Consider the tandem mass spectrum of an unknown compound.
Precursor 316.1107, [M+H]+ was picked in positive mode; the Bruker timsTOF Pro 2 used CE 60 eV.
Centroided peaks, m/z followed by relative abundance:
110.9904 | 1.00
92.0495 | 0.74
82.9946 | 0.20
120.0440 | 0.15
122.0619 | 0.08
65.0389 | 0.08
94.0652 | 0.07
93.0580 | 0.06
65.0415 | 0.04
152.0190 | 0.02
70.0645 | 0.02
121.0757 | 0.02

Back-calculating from [M+H]+, 316.1107 - 1.0073 yields a neutral mass of 315.1034 Da.
Mass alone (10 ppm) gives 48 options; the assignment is C16H17N3O2S, error -2.3 ppm, RDBE 10.
Annotated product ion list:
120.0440 C7H6NO+, loss of C9H12N2OS
110.9904 C5H3OS+, loss of C11H15N3O
94.0652 C6H8N+, loss of C10H10N2O2S
93.0580 C6H7N+, loss of C10H11N2O2S
92.0495 C6H6N+, loss of C10H12N2O2S
82.9946 C4H3S+, loss of C12H15N3O2
Product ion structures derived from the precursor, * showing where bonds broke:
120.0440 *C(=O)c1ccc(C)nc1
110.9904 *C(=O)c1ccsc1
94.0652 *c1ccc(C)nc1
93.0580 *c1ccc(C)nc1
Verdict: 1-(6-methylpyridine-3-carbonyl)-4-(thiophene-3-carbonyl)piperazine, formula C16H17N3O2S, SMILES Cc1ccc(C(=O)N2CCN(C(=O)c3ccsc3)CC2)cn1.
